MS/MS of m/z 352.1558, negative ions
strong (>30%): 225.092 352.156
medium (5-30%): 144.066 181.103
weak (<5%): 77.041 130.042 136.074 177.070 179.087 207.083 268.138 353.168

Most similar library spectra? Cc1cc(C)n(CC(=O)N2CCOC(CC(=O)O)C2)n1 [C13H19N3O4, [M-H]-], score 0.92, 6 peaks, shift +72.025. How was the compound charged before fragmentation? [M-H]-. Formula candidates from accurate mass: C21H23NO4 (+1.0 ppm), C19H28FNS2 (-4.7 ppm), C11H25Cl2N9 (+5.9 ppm), C17H19N7O2 (+8.6 ppm), C17H27N3OS2 (+10.0 ppm); 49 CHNOPSFCl formulas within 10 ppm. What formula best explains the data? C21H23NO4. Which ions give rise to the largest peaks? 181.103 C14H13-; 179.087 C14H11-; 144.066 C6H10NO3-. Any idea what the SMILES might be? O=C(O)CC1CN(C(=O)CC(c2ccccc2)c2ccccc2)CCO1. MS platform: Bruker timsTOF Pro 2. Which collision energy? stepped 20/40/60 eV. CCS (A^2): 195.1.
